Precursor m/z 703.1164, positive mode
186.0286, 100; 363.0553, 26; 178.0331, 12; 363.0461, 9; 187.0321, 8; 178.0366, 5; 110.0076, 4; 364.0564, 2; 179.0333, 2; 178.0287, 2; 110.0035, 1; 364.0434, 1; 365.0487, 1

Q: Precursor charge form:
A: [2M+Na]+
Q: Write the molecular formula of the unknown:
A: C16H12N4O3S
Q: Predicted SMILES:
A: Cc1oc(-c2cccs2)nc1Cn1c(-c2ccccn2)noc1=O
Q: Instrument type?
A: Bruker timsTOF Pro 2
Q: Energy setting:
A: 60 eV
Q: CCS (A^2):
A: 249.7
